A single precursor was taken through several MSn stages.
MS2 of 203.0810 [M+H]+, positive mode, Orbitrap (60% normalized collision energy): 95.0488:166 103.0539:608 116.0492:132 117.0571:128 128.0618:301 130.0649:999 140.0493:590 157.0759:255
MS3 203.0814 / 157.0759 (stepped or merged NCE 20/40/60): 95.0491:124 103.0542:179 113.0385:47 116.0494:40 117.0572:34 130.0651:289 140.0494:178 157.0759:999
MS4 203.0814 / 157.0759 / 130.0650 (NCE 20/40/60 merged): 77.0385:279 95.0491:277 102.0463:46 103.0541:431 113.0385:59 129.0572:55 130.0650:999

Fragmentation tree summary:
C11H11N2O2+, minus CH2O2 gives C10H9N2+, minus CHN gives C9H8N+
{"formula": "C11H10N2O2", "smiles": "O=C(O)Cc1cn[nH]c1-c1ccccc1"}
